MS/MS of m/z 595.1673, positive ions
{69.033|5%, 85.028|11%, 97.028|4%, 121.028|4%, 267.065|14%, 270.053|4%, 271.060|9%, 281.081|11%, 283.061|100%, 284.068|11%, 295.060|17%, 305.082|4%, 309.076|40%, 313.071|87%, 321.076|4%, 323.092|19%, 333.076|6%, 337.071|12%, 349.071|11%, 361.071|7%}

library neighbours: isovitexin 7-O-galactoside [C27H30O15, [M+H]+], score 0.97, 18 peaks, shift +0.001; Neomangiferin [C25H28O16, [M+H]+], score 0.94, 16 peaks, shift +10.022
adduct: [M+H]+
neutral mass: 594.1585
formula: C27H30O15
fragments: 313.071 C17H13O6+, 309.076 C18H13O5+, 283.061 C16H11O5+
rdbe: 13
np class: Shikimates and Phenylpropanoids / Flavonoids
smiles: O=c1cc(-c2ccc(O)cc2)oc2cc(O)c(C3OC(CO)C(O)C(O)C3OC3OC(CO)C(O)C(O)C3O)c(O)c12
name: Meloside A
reported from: Cucumis sativus, Cucumis melo
instrument: Orbitrap ID-X
collision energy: 60% (normalized)
